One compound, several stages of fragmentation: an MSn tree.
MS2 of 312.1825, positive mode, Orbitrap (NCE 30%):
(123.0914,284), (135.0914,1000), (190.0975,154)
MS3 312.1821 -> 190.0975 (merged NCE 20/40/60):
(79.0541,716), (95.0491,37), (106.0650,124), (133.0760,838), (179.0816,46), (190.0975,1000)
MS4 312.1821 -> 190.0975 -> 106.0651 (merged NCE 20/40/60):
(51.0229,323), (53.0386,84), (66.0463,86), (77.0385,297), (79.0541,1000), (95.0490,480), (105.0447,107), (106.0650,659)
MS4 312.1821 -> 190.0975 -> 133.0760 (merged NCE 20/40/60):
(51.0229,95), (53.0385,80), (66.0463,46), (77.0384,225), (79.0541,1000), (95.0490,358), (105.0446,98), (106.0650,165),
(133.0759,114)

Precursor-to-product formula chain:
C17H22N5O+ -(C7H10N2)-> C10H12N3O+ -(C3H4N2O)-> C7H8N+
C17H22N5O+ -(C7H10N2)-> C10H12N3O+ -(C2H3NO)-> C8H9N2+
- Which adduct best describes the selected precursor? [M+H]+
- State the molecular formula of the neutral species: C17H21N5O
- Translate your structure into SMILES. N(Cc1cccnc1N(C)C)C(=O)c1ncnc2c1CCCC2
